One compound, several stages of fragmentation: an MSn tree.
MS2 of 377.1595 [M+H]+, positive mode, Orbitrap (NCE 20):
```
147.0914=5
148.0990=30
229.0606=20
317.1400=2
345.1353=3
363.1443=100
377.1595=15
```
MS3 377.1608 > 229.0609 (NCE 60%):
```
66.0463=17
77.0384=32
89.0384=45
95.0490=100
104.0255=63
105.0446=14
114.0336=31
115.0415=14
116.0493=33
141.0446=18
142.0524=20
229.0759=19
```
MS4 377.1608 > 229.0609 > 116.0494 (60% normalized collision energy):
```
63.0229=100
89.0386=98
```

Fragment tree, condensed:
C21H21N4O3+ -(C9H12N2)-> C12H9N2O3+ -(C4H3NO3)-> C8H6N+
Formula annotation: C21H20N4O3
Which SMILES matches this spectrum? c1(C(=O)OC)cc(C(=O)N2CCN(C)c3ccccc32)n(-c2ccccc2)n1
